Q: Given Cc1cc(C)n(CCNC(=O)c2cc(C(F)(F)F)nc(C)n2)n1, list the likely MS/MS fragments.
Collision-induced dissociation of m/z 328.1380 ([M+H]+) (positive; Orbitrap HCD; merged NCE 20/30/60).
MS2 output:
Peak: 45.033 / 20 | Peak: 97.076 / 34 C5H9N2+ | Peak: 161.032 / 58 C6H4F3N2+ | Peak: 188.043 / 26 C7H5F3N3+ | Peak: 204.074 / 4 C8H9F3N3+ | Peak: 214.059 / 6 C9H7F3N3+ | Peak: 232.069 / 100 C9H9F3N3O+ | Peak: 328.138 / 93 C14H17F3N5O+
